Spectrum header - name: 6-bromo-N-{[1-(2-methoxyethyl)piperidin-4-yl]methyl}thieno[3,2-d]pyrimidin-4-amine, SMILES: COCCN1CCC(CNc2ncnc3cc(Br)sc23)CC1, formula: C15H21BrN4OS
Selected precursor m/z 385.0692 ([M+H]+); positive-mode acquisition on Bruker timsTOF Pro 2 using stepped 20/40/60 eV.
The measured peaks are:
peaks = [(79.055,3,"C6H7+"),(98.098,9,"C6H12N+"),(102.092,3,"C5H12NO+"),(124.113,10,"C8H14N+"),(154.123,4,"C9H16NO+"),(156.139,100,"C9H18NO+"),(212.911,5,"C6H2BrN2S+"),(229.938,3,"C6H5BrN3S+"),(241.938,17,"C7H5BrN3S+"),(310.002,15,"C12H13BrN3S+"),(353.044,2,"C14H18BrN4S+"),(385.071,73,"C15H22BrN4OS+")]
